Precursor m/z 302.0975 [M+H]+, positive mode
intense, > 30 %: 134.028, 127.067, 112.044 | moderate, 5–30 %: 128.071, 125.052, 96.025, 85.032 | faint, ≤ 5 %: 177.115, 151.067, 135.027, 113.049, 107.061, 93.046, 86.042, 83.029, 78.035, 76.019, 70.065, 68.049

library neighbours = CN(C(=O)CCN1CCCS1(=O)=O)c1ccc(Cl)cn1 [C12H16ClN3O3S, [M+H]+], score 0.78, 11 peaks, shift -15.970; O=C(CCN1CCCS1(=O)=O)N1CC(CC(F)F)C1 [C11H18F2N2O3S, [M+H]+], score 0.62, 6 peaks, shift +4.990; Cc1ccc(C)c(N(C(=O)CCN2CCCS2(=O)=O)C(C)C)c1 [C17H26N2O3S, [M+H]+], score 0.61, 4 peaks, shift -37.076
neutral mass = 301.0896
candidate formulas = C12H16FN3O3S (+1.9 ppm), C8H15F3N5O2P (-4.4 ppm), C8H16FN3O8 (-6.4 ppm), C12H11N7O3 (-7.0 ppm), C14H17ClFNO3 (+7.1 ppm); 44 CHNOPSFCl formulas within 10 ppm
formula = C12H16FN3O3S
fragments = 134.028 C4H8NO2S+, 127.067 C6H8FN2+, 125.052 C6H6FN2+, 96.025 C5H3FN+, 70.065 C4H8N+
rdbe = 6
smiles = CN(C(=O)CCN1CCCS1(=O)=O)c1ncccc1F
instrument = Bruker timsTOF Pro 2
collision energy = 60 eV
ccs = 157.8
